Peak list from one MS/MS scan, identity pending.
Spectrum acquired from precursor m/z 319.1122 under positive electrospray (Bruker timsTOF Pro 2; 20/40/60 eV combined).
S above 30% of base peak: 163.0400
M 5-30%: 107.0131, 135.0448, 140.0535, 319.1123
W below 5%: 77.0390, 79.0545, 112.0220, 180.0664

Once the [M+H]+ adduct is accounted for, M = 319.1122 - 1.0073 = 318.1049 Da.
For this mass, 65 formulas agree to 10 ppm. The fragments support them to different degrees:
C13H19FN2O4S -0.1 ppm, 100%
C14H23O4PS -1.7 ppm, 82%
C16H18N2O3S +3.5 ppm, 100%
C18H16F2O3 -5.7 ppm, 82%
Candidate C16H18N2O3S preferred (+3.5 ppm, RDBE 9); candidates such as C13H19FN2O4S achieve the same coverage only with more heteroatom kinds.
So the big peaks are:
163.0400 C9H7O3+, loss of C7H12N2S
140.0535 C7H10NS+, loss of C9H9NO3
135.0448 C8H7O2+, loss of C8H12N2OS
107.0131 C6H3O2+, loss of C10H16N2OS
Which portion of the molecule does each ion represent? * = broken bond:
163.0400 *C(=O)c1ccc2c(c1)OCCO2
140.0535 *C(CC)c1nc(C)cs1
135.0448 *c1ccc2c(c1)OCCO2
Solution: N-[1-(4-methyl-1,3-thiazol-2-yl)propyl]-2,3-dihydro-1,4-benzodioxine-6-carboxamide (C16H18N2O3S), SMILES CCC(NC(=O)c1ccc2c(c1)OCCO2)c1nc(C)cs1.
